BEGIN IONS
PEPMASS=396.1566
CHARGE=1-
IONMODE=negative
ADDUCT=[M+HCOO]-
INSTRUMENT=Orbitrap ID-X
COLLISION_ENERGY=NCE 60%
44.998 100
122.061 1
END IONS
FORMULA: C20H21N3O3
SMILES: Cn1c(=O)oc2ccc(CNC(=O)NCC3CC3c3ccccc3)cc21
